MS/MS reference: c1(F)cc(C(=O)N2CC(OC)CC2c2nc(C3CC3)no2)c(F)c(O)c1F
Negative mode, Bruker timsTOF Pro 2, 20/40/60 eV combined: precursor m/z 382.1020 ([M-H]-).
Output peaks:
# s (>30%)
382.102,220.022
# m (5-30%)
147.006,172.002,240.028,272.055,315.061,127.000,362.097
# w (<5%)
145.998,295.055,190.996
